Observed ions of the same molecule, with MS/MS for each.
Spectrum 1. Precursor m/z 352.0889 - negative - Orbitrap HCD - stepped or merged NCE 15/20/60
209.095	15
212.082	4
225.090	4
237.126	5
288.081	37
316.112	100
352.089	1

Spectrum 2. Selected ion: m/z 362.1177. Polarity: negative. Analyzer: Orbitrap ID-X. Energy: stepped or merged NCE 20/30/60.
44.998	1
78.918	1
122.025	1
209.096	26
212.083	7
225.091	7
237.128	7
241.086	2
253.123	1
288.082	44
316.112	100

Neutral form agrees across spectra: 317.1195 from 352.0889 as [M+Cl]-; 317.1195 from 362.1177 as [M+HCOO]-.
Question: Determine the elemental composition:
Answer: C16H19N3O2S
Question: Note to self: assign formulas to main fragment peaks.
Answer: from the [M+Cl]- precursor, 316.112 C16H18N3O2S-, 288.081 C14H14N3O2S-, 237.126 C15H15N3-, 209.095 C13H11N3-
Question: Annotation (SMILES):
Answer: Cc1nc(Nc2ccc(S(C)(=O)=O)cc2)cc(C2CCC2)n1
